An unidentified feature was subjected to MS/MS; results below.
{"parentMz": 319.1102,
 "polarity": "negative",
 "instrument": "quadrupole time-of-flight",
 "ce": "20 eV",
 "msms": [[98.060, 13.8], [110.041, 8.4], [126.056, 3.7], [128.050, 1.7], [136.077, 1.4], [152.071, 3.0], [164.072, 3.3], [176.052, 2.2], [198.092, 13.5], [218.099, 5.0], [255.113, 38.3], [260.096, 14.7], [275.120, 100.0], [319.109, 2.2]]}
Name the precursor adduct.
[M-H]-
List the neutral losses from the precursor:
CO2 (carbon dioxide) to 275.120
What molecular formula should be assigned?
C16H17FN2O4
Structural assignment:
CN(C(=O)C1(C(=O)O)CC1)C1CCN(c2ccccc2F)C1=O
